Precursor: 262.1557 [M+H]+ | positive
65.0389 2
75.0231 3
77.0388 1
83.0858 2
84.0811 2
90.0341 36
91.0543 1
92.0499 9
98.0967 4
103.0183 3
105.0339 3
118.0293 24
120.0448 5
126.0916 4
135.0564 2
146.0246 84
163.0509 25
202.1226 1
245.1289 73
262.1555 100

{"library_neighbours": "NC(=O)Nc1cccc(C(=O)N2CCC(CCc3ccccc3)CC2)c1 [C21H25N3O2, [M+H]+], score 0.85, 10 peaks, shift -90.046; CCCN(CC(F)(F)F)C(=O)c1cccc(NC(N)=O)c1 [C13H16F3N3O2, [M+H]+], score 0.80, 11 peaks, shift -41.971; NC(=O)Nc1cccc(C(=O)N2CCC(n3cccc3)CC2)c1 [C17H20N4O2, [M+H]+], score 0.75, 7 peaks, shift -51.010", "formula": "C14H19N3O2", "smiles": "CC1CCCN(C(=O)c2cccc(NC(N)=O)c2)C1", "instrument": "Bruker timsTOF Pro 2", "collision_energy": "stepped 20/40/60 eV", "ccs": "160.7"}
